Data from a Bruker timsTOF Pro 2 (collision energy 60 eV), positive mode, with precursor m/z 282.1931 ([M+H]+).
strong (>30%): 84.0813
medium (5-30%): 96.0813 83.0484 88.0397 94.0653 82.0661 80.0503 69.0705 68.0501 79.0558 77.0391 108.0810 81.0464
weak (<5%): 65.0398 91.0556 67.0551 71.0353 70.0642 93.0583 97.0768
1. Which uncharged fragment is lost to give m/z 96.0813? C7H14N4O2
2. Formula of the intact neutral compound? C13H23N5O2
3. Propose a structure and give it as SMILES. C=CC(C)C(NCc1nnnn1C(C)(C)C)C(=O)OC
